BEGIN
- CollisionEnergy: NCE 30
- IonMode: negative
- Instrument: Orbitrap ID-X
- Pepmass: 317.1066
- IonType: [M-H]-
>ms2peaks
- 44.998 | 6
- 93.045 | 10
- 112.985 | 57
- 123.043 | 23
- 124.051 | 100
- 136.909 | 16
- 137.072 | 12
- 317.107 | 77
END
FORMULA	C15H18N4O2S
SMILES	CC(=O)Nc1cnn(C2CCN(C(=O)c3cc(C)cs3)C2)c1
